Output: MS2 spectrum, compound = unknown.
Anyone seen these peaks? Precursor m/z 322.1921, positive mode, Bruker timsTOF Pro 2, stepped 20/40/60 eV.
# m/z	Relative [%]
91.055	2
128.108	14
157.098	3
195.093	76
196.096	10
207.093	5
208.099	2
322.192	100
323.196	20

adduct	[M+H]+
formula	C20H23N3O
name	3-{[methyl({2-phenylimidazo[1,2-a]pyridin-3-yl}methyl)amino]methyl}cyclobutan-1-ol
smiles	CN(Cc1c(-c2ccccc2)nc2ccccn12)CC1CC(O)C1
